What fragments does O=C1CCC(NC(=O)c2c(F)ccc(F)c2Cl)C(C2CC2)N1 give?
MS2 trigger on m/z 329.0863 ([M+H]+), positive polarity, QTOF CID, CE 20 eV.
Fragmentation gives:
138.0920/1.00; 174.9763/0.99 C7H2ClF2O+; 312.0601/0.31 C15H13ClF2NO2+; 329.0868/0.23 C15H16ClF2N2O2+; 121.0655/0.15; 192.0022/0.10 C7H5ClF2NO+
